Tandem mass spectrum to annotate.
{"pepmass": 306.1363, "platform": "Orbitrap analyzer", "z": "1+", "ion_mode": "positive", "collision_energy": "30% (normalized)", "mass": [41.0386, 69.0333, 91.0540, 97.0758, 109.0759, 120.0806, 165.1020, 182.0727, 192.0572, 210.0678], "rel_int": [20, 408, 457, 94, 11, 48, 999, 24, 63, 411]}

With [M+H]+ as the ion type, we get M = 306.1363 - 1.0073 = 305.1290.
Formula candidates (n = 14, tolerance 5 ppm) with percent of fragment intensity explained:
C14H16FN5O2 +0.7 ppm, 100%
C15H20N3O2P -1.0 ppm, 100%
C16H20ClN3O -1.5 ppm, 100%
C17H15N5O +4.5 ppm, 84%
C12H21FN3O3P -4.7 ppm, 98%
Coverage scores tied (C16H20ClN3O, C14H16FN5O2); formula set to C16H20ClN3O (-1.5 ppm, RDBE 8).
Fragment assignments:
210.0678 C11H13ClNO+, loss of C5H8N2
192.0572 C11H11ClN+, loss of C5H10N2O
165.1020 C9H13N2O+, loss of C7H8ClN
120.0806 C8H10N+, loss of C8H11ClN2O
97.0758 C5H9N2+, loss of C11H12ClNO
91.0540 C7H7+, loss of C9H14ClN3O
69.0333 C4H5O+, loss of C12H16ClN3
Q: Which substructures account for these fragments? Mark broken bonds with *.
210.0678 *CC(C)C(=O)Nc1cc(Cl)ccc1C
165.1020 *C(=O)C(C)Cn1nc(C)cc1C
97.0758 *n1nc(C)cc1C
91.0540 *c1ccc(C)c(*)c1
The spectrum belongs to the C16H20ClN3O compound Cc1cc(C)n(CC(C)C(=O)Nc2cc(Cl)ccc2C)n1.
